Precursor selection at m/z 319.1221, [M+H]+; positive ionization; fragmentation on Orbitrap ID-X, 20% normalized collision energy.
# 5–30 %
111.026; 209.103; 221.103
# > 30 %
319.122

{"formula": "C15H18N4O2S", "fragments": "221.103 C10H13N4O2+, 209.103 C9H13N4O2+, 111.026 C6H7S+", "rdbe": "9", "groups": "amide, morpholine, thiophene, pyrimidine", "smiles": "O=C(NCCc1cccs1)c1cc(N2CCOCC2)ncn1"}
